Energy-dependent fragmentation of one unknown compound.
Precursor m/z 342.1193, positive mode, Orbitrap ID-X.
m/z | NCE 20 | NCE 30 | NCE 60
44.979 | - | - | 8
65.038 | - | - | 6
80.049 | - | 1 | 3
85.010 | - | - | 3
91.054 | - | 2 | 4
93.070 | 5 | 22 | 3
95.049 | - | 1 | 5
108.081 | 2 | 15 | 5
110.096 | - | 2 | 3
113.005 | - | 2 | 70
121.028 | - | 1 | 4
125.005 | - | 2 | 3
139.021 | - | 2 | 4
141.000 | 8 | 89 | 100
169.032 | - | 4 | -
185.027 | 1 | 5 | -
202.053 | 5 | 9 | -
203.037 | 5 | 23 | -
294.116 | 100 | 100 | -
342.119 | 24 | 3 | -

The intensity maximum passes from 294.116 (C15H20NO3S+) at low energy to 141.000 (C6H5O2S+) at high energy.
{"adduct": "[M+H]+", "fragments": "294.116 C15H20NO3S+; 141.000 C6H5O2S+; 113.005 C5H5OS+; 108.081 C7H10N+; 93.070 C7H9+", "formula": "C16H23NO3S2", "smiles": "CCOc1ccccc1S(=O)(=O)N1C2CCC1CC(SC)C2"}
